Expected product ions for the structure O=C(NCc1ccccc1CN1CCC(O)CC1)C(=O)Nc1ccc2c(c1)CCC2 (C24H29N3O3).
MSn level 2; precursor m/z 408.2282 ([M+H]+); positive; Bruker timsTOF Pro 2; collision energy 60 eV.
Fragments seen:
[77.040 / 3, 91.055 / 34, 93.071 / 6, 105.070 / 13, 117.058 / 11, 118.066 / 30, 119.050 / 27, 120.081 / 9, 128.050 / 7, 132.081 / 13, 146.060 / 100]
